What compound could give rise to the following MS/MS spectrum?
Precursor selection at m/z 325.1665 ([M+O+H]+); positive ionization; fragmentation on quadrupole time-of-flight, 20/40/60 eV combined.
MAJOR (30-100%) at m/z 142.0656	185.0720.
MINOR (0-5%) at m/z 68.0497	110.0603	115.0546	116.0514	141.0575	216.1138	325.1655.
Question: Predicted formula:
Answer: C18H20N4O
Question: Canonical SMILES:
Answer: OCc1cc2ccccc2nc1N1CCC(n2ccnc2)CC1
Question: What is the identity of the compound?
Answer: {2-[4-(1H-imidazol-1-yl)piperidin-1-yl]quinolin-3-yl}methanol
